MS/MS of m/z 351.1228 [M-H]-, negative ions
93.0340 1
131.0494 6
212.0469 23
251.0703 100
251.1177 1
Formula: C21H20O5. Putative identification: 5-(4-(4-(Prop-2-yn-1-yloxy)benzoyl)phenoxy)pentanoic acid. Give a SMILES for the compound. C#CCOc1ccc(C(=O)c2ccc(OCCCCC(=O)O)cc2)cc1. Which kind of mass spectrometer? Orbitrap ID-X. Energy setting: NCE 20%.
